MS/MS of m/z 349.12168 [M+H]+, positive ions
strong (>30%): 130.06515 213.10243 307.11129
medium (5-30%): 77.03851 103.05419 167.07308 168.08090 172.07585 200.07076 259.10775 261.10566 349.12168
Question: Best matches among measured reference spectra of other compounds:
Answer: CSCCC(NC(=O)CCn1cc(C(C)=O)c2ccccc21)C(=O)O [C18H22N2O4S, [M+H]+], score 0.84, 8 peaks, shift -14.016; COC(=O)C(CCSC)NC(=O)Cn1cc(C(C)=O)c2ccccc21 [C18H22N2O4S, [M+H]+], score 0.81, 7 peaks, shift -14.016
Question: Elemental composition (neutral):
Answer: C17H20N2O4S
Question: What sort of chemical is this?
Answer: Amino acids, peptides, and analogues
Question: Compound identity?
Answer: EiM08-11071
Question: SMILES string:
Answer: n1(CC(=O)NC(CCSC)C(=O)O)cc(C(C)=O)c2ccccc21
Question: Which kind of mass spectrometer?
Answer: Orbitrap ID-X, MSn scans merged into one pseudo-MS2
Question: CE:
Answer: merged NCE 15/20/40/60
